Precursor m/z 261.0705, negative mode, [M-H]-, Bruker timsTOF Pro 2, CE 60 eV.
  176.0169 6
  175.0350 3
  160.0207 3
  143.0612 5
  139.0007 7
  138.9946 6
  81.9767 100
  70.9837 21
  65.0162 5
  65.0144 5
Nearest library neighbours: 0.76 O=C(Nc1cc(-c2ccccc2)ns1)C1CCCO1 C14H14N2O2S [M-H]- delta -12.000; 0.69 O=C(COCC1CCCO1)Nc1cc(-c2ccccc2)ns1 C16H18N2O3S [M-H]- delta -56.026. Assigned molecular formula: C13H14N2O2S. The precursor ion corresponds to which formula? C13H13N2O2S-. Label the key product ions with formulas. 175.0350 C9H7N2S-, 81.9767 C3NS-. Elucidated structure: CCOCC(=O)Nc1cc(-c2ccccc2)ns1.
